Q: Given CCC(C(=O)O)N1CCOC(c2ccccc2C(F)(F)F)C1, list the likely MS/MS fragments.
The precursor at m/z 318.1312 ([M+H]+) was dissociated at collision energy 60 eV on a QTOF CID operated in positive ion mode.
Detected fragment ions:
<pre>
x 128.0502, rel 602
x 130.0657, rel 300
x 133.0454, rel 447
x 148.0569, rel 1000
x 160.0564, rel 267
x 180.0625, rel 652
x 198.0530, rel 272
x 200.0686, rel 338
</pre>
CCS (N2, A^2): 166.3
